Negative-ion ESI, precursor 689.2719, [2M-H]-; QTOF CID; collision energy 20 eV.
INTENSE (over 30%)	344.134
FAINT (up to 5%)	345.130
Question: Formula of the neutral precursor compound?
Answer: C19H23NO3S
